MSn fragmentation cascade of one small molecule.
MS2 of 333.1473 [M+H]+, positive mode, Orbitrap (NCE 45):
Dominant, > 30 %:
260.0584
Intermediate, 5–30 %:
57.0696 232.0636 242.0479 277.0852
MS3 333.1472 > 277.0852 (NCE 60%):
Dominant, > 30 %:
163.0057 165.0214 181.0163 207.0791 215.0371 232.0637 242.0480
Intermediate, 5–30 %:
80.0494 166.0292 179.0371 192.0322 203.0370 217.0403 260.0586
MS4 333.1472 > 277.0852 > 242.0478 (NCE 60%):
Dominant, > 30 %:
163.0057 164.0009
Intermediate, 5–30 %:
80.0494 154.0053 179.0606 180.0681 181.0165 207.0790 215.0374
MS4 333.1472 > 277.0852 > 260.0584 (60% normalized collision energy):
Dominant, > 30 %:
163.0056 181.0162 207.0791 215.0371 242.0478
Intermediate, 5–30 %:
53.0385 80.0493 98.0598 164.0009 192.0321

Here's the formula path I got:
C17H22ClN4O+ -(C4H8)-> C13H14ClN4O+ -(H5NO)-> C13H9ClN3+
C17H22ClN4O+ -(C4H8)-> C13H14ClN4O+ -(H3N)-> C13H11ClN3O+
Q: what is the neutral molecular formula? C17H21ClN4O. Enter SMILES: C(C)(C)(C)NC(=O)C1CCN(c2cnc3cc(Cl)ccc3n2)C1.
